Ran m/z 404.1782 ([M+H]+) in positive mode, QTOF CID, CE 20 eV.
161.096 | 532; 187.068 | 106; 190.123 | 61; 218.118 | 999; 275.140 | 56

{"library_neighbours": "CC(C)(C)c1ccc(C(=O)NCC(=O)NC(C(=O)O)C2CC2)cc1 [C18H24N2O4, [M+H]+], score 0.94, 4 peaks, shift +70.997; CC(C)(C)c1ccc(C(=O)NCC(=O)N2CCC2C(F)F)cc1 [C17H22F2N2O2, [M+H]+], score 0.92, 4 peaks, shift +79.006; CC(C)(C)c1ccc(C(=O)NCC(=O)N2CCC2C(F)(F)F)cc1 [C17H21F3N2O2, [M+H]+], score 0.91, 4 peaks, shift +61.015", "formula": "C21H23F2N3O3", "fragments": "275.140 C15H19N2O3+, 218.118 C13H16NO2+, 190.123 C12H16NO+, 187.068 C8H9F2N2O+, 161.096 C11H13O+", "smiles": "CC(C)(C)c1ccc(C(=O)NCC(=O)NCC(=O)Nc2ccc(F)c(F)c2)cc1"}
